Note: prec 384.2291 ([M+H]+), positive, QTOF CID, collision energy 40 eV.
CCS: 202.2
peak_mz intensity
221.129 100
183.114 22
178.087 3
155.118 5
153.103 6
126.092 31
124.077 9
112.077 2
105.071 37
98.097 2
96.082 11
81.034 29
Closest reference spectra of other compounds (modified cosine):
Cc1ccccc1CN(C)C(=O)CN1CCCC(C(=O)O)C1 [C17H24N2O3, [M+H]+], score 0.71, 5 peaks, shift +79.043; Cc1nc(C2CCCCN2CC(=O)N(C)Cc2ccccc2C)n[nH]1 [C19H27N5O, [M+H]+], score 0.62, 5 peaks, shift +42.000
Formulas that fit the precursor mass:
C15H35ClN5O2P (+0.3 ppm), C22H29N3O3 (+2.4 ppm), C18H33F3NO2P (+4.5 ppm), C18H35ClFNO4 (-5.3 ppm); 48 CHNOPSFCl formulas within 10 ppm
Predicted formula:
C22H29N3O3
Determine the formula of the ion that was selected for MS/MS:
C22H30N3O3+
What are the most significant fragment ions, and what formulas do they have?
221.129 C12H17N2O2+; 126.092 C7H12NO+; 105.071 C8H9+
Give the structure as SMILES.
CC(c1ccccc1)N(C)C(=O)CN1CCC(C(=O)NCc2ccco2)CC1
